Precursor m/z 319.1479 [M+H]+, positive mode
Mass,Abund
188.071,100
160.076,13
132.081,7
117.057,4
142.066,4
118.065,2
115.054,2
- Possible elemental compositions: C12H25F2O5P (-0.5 ppm), C11H21F3N2O5 (+1.2 ppm), C17H22N2O2S (+1.3 ppm), C14H26ClF3S (+3.3 ppm), C13H18N8S (+9.8 ppm); 44 CHNOPSFCl formulas within 10 ppm
- MolecularFormula: C17H22N2O2S
- Fragment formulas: 188.071 C11H10NO2+, 160.076 C10H10NO+, 142.066 C10H8N+, 132.081 C9H10N+, 117.057 C8H7N+
- What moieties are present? amide; lactam; thioether; benzene ring
- Putative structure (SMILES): CCCC1SCCN1C(=O)c1ccc2c(c1)CCC(=O)N2C
- Which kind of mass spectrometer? Bruker timsTOF Pro 2
- Collision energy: 40 eV
- CCS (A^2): 182.4
